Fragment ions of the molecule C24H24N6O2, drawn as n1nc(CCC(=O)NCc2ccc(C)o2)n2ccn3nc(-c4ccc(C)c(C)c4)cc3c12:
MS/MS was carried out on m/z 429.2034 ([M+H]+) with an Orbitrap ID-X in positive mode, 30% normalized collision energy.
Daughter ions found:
95.049 100 C6H7O+
335.161 48 C18H19N6O+
318.134 33 C18H16N5O+
